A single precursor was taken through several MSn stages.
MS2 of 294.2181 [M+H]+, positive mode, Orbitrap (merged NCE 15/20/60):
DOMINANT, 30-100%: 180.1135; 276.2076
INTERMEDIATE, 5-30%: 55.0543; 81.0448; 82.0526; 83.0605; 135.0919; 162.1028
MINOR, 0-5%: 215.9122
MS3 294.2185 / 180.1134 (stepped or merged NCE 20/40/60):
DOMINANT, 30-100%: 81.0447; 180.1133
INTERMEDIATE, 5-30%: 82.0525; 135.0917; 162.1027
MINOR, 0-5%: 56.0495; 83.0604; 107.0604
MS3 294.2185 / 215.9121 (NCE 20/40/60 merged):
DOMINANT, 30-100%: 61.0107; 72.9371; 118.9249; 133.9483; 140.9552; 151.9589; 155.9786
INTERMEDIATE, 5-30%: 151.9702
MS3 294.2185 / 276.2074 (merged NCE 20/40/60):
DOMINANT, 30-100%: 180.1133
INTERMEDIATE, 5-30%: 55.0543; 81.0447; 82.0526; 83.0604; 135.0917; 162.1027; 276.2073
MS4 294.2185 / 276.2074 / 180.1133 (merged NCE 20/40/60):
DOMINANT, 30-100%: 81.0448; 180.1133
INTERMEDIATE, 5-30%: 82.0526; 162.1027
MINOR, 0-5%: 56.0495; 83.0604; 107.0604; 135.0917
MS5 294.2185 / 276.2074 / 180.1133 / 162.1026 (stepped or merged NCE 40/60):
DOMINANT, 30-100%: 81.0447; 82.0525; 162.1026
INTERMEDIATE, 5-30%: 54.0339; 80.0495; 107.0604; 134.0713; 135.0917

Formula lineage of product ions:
C16H28N3O2+, minus C7H14O gives C9H14N3O+
C16H28N3O2+, minus H2O gives C16H26N3O+, minus C7H12 gives C9H14N3O+, minus H2O gives C9H12N3+
Q: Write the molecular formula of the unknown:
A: C16H27N3O2
Q: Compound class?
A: Carboxylic acids and derivatives / Amino acids, peptides, and analogues
Q: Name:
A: (S)-5-Amino-2-((1-(trans-4-methylcyClohexyl)-1H-imidazol-4-yl)methyl)pentanoic acid
Q: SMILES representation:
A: CC1CCC(n2cnc(CC(CCCN)C(=O)O)c2)CC1
